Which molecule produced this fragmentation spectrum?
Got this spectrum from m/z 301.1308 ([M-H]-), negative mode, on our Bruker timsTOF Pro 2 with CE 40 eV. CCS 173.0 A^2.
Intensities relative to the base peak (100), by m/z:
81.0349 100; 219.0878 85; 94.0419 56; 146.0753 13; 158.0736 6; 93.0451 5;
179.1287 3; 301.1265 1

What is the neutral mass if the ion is [M-H]-? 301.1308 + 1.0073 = 302.1381 Da.
Formula: C15H18N4O3, +0.6 ppm, RDBE 9 (one of 34 candidates at 10 ppm).
The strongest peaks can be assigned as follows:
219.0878 C10H11N4O2-, loss of C5H6O
179.1287 C9H15N4-, loss of C6H2O3
158.0736 C9H8N3-, loss of C6H9NO3
94.0419 C4H4N3-, loss of C11H13NO3
93.0451 C5H5N2-, loss of C10H12N2O3
81.0349 C5H5O-, loss of C10H12N4O2
The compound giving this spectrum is 3-methyl-N-[(3S,4S)-3-[(pyrimidin-4-yl)amino]oxan-4-yl]furan-2-carboxamide, C15H18N4O3, SMILES O1CCC(NC(=O)c2occc2C)C(Nc2ccncn2)C1.
